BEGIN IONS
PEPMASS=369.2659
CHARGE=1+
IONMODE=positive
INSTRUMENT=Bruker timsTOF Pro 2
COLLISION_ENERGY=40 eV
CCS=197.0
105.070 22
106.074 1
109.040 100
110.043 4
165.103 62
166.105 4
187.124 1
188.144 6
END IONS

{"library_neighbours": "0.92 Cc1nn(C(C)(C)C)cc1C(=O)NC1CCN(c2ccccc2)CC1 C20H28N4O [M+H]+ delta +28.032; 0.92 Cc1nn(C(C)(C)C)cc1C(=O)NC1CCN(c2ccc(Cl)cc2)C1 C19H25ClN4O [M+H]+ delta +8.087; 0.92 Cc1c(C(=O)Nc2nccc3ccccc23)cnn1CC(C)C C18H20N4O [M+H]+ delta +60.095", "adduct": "[M+H]+", "neutral_mass": "368.2576", "candidate_formulas": "C22H32N4O (+2.7 ppm), C18H37FO6 (+3.3 ppm), C12H30F2N10O (+3.8 ppm), C17H38FN2O3P (-4.8 ppm); 22 CHNOPSFCl formulas within 10 ppm", "formula": "C22H32N4O", "precursor_ion": "C22H33N4O+", "fragments": "188.144 C13H18N+, 165.103 C9H13N2O+, 109.040 C5H5N2O+, 105.070 C8H9+", "smiles": "n1(C(C)CC)ncc(C(=O)NC2CCN(Cc3cccc(C)c3)CC2)c1C"}
